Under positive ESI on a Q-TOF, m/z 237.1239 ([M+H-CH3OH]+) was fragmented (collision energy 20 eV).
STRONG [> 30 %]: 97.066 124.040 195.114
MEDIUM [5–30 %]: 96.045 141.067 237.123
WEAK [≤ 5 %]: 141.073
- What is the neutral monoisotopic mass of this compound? 268.1423
- Formulas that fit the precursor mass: C13H20N2O4 (+2.0 ppm), C16H19F3 (-3.9 ppm), C11H25FN2S2 (-5.5 ppm); 17 CHNOPSFCl formulas within 10 ppm
- What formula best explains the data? C13H20N2O4
- What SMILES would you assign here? CC(CC)(CC(=O)OC)NC(=O)c1oc(C)nc1C
